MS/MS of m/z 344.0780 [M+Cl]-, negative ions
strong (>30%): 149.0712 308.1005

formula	C15H14F3N3O
precursor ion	C15H14ClF3N3O-
smiles	O=C(CNc1ccc(C(F)(F)F)cn1)NCc1ccccc1
instrument	Orbitrap ID-X
collision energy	20% (normalized)
